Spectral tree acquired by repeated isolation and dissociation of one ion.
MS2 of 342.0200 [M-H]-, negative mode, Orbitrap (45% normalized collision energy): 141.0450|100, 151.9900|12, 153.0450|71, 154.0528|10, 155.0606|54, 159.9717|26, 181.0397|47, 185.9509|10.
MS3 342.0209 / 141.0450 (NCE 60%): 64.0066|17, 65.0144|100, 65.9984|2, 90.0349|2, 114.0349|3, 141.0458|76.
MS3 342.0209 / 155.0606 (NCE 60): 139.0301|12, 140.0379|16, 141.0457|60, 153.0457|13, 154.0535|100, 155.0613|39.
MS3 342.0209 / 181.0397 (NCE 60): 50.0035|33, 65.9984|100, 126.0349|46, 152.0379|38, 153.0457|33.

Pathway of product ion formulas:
C17H10Cl2N3O-, minus C8H5Cl2NO gives C9H5N2-
C17H10Cl2N3O-, minus C7H3Cl2NO gives C10H7N2-
C17H10Cl2N3O-, minus C6H5Cl2N gives C11H5N2O-
Question: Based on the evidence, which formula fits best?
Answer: C17H11Cl2N3O
Question: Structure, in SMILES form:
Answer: N#Cc1cn(CC(=O)Nc2cccc(Cl)c2Cl)c2ccccc12
Question: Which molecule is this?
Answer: 2-(3-cyano-1H-indol-1-yl)-N-(2,3-dichlorophenyl)acetamide
